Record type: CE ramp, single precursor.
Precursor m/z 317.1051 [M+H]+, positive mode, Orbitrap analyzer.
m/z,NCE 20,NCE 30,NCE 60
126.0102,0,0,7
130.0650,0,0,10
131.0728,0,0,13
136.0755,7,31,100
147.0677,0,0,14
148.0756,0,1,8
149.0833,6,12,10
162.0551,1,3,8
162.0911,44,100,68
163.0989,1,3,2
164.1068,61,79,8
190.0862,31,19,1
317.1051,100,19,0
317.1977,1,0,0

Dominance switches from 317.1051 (C17H18ClN2O2+) to 136.0755 (C8H10NO+) across the collision energy range.
- Top-ranked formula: C17H17ClN2O2
- Translate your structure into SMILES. COc1ccc2c(c1)CCCN2C(=O)Nc1ccc(Cl)cc1
